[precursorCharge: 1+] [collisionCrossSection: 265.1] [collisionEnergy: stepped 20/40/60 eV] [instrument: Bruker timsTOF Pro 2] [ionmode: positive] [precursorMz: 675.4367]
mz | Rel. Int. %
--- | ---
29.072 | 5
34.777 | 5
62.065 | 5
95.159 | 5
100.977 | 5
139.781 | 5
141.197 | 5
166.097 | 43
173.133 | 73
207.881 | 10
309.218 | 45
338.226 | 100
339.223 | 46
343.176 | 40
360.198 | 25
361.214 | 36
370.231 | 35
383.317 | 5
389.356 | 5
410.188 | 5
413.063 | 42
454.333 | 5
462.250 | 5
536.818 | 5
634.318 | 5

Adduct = [2M+H]+
Formula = C21H27N3O
Smiles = CC(C)c1ccc2c(c1)C(NC(=O)C1CC1c1cnn(C)c1)CCC2
